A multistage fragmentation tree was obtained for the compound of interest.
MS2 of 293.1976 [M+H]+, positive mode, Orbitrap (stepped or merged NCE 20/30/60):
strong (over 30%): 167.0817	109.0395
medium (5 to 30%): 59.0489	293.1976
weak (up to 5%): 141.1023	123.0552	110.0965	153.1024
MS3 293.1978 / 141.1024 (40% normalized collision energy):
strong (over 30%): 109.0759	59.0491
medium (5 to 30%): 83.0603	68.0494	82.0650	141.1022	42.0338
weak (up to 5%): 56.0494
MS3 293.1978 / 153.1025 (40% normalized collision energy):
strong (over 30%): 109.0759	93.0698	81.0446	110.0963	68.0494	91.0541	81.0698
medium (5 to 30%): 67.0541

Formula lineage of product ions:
C15H25N4O2+, minus C8H12N2O gives C7H13N2O+
C15H25N4O2+, minus C7H12N2O gives C8H13N2O+
{"formula": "C15H24N4O2", "smiles": "COCCn1ncc(C(=O)N2CC3CCCC3(N)C2)c1C"}
